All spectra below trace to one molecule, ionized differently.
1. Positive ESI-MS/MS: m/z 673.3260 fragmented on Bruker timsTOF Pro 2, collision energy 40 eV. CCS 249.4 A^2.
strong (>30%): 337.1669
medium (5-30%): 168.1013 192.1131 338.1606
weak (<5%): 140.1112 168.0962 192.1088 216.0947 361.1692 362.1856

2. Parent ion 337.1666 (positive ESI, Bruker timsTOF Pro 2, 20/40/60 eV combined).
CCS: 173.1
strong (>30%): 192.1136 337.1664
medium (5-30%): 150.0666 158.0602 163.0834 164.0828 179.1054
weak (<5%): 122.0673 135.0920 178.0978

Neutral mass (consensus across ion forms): 336.1594 from 673.3260 as [2M+H]+; 336.1593 from 337.1666 as [M+H]+
Formula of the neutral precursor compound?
C19H20N4O2
Annotate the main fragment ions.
from the [M+H]+ precursor, 192.1136 C10H14N3O+; 164.0828 C8H10N3O+; 158.0602 C10H8NO+; 150.0666 C7H8N3O+; 135.0920 C8H11N2+
Resolved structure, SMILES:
CCn1nc2c(cc1=O)CN(Cc1cc(-c3ccccc3)no1)CC2
